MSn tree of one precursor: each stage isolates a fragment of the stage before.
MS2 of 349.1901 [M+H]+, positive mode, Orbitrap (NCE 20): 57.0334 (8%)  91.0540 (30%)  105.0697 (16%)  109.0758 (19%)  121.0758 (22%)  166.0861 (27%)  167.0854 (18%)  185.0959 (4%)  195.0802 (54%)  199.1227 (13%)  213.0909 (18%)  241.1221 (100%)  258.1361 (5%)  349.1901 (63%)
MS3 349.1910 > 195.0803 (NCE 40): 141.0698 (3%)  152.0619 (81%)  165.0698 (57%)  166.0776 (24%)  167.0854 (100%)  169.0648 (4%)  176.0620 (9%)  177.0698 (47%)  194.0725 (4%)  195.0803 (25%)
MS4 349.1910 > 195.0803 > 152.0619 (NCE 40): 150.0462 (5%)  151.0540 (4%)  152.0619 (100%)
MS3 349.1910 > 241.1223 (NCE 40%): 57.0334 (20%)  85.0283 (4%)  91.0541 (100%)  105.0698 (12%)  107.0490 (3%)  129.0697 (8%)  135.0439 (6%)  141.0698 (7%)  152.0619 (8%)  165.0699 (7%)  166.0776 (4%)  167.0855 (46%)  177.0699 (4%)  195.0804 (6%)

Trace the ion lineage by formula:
C22H25N2O2+ -(C8H14N2O)-> C14H11O+ -(C2H3O)-> C12H8+
C22H25N2O2+ -(C6H8N2)-> C16H17O2+
Q: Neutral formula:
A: C22H24N2O2
Q: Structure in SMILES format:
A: CCOc1cccc(CNCc2ccccn2)c1OCc1ccccc1
Q: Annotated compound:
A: 1-[2-(benzyloxy)-3-ethoxyphenyl]-N-(pyridin-2-ylmethyl)methanamine
